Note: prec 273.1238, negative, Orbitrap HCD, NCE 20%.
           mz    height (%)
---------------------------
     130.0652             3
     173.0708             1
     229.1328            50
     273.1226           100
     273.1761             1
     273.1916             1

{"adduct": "[M-H]-", "formula": "C15H18N2O3", "fragments": "229.1328 C14H17N2O-", "neutral_losses": "CO2 (carbon dioxide) to 229.1328", "smiles": "CC(C)C(NC(=O)c1ccc2c(ccn2C)c1)C(=O)O"}
